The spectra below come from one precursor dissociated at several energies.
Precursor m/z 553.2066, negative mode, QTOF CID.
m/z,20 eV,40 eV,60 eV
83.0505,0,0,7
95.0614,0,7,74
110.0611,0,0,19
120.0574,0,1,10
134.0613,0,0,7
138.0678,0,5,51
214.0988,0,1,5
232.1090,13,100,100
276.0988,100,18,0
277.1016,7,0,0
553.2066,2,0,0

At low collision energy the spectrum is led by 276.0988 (C13H14N3O4-); at high energy, 232.1090 (C12H14N3O2-) takes over.
Adduct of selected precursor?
[2M-H]-
Which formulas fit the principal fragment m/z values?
276.0988 C13H14N3O4-; 232.1090 C12H14N3O2-; 138.0678 C6H8N3O-; 120.0574 C6H6N3-; 110.0611 C6H8NO-; 95.0614 C5H7N2-
Best-fit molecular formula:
C13H15N3O4
Propose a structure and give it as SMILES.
CCc1cc(C(=O)NCc2cc(C)c(C(=O)O)o2)n[nH]1
